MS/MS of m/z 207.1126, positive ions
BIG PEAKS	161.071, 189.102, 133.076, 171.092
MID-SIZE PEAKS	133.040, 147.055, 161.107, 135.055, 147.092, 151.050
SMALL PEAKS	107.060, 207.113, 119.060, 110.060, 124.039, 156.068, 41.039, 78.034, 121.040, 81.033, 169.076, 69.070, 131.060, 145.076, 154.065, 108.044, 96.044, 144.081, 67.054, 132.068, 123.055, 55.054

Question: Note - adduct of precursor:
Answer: [M+H]+
Question: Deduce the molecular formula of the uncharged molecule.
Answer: C11H14N2O2
Question: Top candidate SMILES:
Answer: O=C(O)c1cccnc1N1CCCCC1
Question: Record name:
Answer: 2-Piperidinonicotinic acid
Question: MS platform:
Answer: Orbitrap ID-X
Question: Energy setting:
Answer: NCE 45%
